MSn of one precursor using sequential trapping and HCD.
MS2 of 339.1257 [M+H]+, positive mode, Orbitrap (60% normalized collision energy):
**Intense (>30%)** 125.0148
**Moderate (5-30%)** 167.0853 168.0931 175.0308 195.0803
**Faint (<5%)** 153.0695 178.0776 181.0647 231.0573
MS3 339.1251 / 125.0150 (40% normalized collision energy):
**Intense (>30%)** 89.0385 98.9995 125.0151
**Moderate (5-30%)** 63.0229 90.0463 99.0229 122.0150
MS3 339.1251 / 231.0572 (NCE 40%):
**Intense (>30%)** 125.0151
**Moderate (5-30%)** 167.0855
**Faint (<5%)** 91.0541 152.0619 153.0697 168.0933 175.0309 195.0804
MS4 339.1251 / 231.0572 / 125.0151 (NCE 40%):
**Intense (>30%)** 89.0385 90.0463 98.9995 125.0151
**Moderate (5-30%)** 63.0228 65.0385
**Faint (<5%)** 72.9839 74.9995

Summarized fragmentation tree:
C20H20ClN2O+, minus C13H14N2O gives C7H6Cl+
C20H20ClN2O+, minus C6H8N2 gives C14H12ClO+, minus C7H6O gives C7H6Cl+
Formula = C20H19ClN2O
Smiles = Clc1ccccc1COc1cccc(CNCc2cccnc2)c1
